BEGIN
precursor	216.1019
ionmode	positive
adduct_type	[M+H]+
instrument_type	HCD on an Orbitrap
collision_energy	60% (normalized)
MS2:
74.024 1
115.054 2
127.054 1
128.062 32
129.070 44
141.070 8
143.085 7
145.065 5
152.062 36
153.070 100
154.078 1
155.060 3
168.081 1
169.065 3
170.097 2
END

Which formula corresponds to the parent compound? C13H13NO2
Please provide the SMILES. NC(Cc1ccc2ccccc2c1)C(=O)O
Molecule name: 3-(2-Naphthyl)-L-alanine
